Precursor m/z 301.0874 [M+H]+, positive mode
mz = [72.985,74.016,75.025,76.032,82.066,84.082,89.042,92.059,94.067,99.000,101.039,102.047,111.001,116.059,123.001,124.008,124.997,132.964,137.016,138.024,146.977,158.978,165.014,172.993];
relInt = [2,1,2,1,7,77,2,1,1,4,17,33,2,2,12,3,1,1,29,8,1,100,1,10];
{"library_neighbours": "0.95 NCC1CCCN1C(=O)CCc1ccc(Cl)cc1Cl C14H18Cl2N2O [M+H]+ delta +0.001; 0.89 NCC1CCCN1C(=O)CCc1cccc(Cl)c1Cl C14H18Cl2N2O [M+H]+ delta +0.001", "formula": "C14H18Cl2N2O", "fragments": "158.978 C7H5Cl2+; 102.047 C8H6+; 84.082 C5H10N+", "diagnostic_ions": "84.082 = tetrahydropyridinium (piperidine type)", "groups": "amide, secondary amine, benzene ring, piperidine, aryl chloride", "name": "3-(2,4-dichlorophenyl)-N-(piperidin-3-yl)propanamide", "smiles": "O=C(CCc1ccc(Cl)cc1Cl)NC1CCCNC1", "instrument": "Bruker timsTOF Pro 2", "collision_energy": "60 eV", "ccs": "166.7"}
